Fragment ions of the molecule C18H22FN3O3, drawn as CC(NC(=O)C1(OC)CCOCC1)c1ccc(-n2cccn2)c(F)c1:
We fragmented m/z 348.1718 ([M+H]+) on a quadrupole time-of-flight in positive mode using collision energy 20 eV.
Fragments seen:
strong (>30%): 189.0829
medium (5-30%): 98.0603 286.1360 316.1470 348.1723
weak (<5%): 245.1092
CCS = 186.8
